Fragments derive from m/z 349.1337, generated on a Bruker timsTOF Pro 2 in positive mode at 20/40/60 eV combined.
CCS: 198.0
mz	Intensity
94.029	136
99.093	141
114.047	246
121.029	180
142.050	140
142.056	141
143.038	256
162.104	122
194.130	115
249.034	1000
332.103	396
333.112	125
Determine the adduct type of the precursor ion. [M+H]+
Give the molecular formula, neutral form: C16H20N4O3S
Any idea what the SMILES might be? CS(=O)(=O)c1ccccc1-n1cc(C(=O)N2CCCC(N)C2)cn1
